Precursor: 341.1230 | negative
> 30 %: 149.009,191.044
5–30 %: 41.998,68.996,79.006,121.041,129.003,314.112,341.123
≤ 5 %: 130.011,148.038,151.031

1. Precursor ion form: [M-H]-
2. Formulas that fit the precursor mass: C15H17F3N4O2 (-0.2 ppm), C16H22O8 (-3.5 ppm), C8H14F4N10O (+4.3 ppm), C11H19N8O3P (-4.4 ppm); 37 CHNOPSFCl formulas within 5 ppm
3. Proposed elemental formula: C15H17F3N4O2
4. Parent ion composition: C15H16F3N4O2-
5. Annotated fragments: 191.044 C7H6F3N2O-, 68.996 CF3-, 41.998 CNO-
6. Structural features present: amide; nitrile; trifluoromethyl
7. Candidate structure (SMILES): C1CCCCC1(C#N)NC(=O)C(C)n1nc(C(F)(F)F)ccc1=O
8. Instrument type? Orbitrap ID-X, MSn scans merged into one pseudo-MS2
9. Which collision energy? stepped or merged NCE 15/20/40/60
